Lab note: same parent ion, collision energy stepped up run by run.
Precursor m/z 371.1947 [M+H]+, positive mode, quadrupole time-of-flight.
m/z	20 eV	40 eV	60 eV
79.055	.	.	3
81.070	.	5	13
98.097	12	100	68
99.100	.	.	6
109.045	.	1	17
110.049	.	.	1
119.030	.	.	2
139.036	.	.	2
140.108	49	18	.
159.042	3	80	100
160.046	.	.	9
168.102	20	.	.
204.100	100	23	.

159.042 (C8H6F3+) becomes the base peak at high energy, while 204.100 (C10H13F3N+) holds that role at low energy.
Which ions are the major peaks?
204.100 C10H13F3N+, 168.102 C9H14NO2+, 159.042 C8H6F3+, 140.108 C8H14NO+, 109.045 C7H6F+, 98.097 C6H12N+, 81.070 C6H9+
Elemental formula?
C19H25F3N2O2
Molecular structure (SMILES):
FC(F)(F)c1ccc(CN(CC)C(=O)C(CC2CCC2)NC(C)=O)cc1
